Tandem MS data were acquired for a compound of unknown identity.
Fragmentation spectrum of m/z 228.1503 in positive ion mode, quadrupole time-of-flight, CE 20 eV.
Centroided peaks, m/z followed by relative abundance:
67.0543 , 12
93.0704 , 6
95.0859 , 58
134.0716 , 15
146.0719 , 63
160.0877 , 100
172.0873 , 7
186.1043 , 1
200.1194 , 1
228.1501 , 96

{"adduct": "[M+H-H2O]+", "formula": "C14H19N3O", "smiles": "Cc1ccc(N2CCCC(C)(O)CC2)nc1C#N"}
